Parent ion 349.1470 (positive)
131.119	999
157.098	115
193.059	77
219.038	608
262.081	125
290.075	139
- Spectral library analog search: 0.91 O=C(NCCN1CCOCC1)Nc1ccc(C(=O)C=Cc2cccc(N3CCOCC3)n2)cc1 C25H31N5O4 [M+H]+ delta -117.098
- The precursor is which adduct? [M+H]+
- Candidate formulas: C8H20F3N8O2P (-0.5 ppm), C14H19F3N4O3 (-3.5 ppm), C12H24F3N2O4P (-8.2 ppm), C15H20N6O2S (+8.3 ppm); 72 CHNOPSFCl formulas within 10 ppm
- Which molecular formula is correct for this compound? C14H19F3N4O3
- Report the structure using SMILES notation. C(=O)(Nc1ccc(OCC(F)(F)F)nc1)NC(C)C(=O)NCCC
- Which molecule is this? N-propyl-2-({[6-(2,2,2-trifluoroethoxy)pyridin-3-yl]carbamoyl}amino)propanamide
- Instrument: Bruker timsTOF Pro 2
- Energy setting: 20 eV
- Collision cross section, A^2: 185.0
